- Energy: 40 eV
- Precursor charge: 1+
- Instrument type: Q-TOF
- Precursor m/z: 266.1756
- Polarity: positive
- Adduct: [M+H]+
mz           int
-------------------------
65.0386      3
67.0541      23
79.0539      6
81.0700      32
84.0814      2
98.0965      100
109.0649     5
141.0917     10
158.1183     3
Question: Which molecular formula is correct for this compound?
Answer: C15H23NO3
Question: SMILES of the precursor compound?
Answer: COC(=O)C1(NC(=O)CC2C=CCC2)CCCCC1
